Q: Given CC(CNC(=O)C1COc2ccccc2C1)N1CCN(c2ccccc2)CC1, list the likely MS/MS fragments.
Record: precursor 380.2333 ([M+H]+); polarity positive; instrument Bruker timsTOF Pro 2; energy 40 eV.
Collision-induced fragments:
105.070:13[C8H9+] 107.049:2[C7H7O+] 112.076:18[C6H10NO+] 133.065:80[C9H9O+] 160.076:5[C10H10NO+] 161.060:6[C10H9O2+] 163.123:8[C10H15N2+] 203.154:3[C13H19N2+] 218.118:100[C13H16NO2+]
CCS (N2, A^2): 193.8
